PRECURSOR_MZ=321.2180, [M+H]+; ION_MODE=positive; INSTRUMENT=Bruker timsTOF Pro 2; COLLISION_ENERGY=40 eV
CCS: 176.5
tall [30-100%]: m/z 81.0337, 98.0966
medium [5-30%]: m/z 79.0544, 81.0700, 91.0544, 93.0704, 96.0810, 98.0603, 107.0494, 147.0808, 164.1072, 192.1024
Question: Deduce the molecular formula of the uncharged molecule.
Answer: C18H28N2O3
Question: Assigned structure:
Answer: COC1CCC(NC(=O)N2CCCCCC2c2ccco2)CC1
